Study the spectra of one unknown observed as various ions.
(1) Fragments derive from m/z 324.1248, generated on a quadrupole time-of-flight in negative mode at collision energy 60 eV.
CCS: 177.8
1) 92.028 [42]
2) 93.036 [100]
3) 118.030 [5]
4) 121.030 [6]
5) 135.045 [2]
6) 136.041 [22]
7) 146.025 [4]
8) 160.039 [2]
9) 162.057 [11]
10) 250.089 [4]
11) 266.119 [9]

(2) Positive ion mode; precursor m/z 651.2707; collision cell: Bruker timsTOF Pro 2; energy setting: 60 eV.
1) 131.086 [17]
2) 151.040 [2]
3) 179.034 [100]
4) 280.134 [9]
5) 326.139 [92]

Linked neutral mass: 325.1321 from 324.1248 as [M-H]-, 325.1317 from 651.2707 as [2M+H]+
{"formula": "C19H19NO4", "fragments": "from the [M-H]- precursor, 266.119 C17H16NO2-; 162.057 C9H8NO2-; 136.041 C7H6NO2-; 93.036 C6H5O-; 92.028 C6H4O-", "smiles": "C(Oc1cccc(C(=O)N2Cc3ccccc3CC2C)c1)C(=O)O"}
